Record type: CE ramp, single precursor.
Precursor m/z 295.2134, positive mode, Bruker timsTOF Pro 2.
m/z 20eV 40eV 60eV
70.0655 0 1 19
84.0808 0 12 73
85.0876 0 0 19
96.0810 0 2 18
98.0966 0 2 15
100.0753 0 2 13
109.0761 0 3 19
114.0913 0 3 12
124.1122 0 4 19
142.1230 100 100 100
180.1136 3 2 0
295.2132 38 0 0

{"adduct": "[M+H]+", "fragments": "142.1230 C8H16NO+, 124.1122 C8H14N+, 114.0913 C6H12NO+, 109.0761 C6H9N2+, 100.0753 C5H10NO+, 98.0966 C6H12N+, 96.0810 C6H10N+, 84.0808 C5H10N+", "formula": "C15H26N4O2", "smiles": "Cc1nn(C)c(C)c1NC(=O)C(C)N1CC(C)OC(C)C1"}
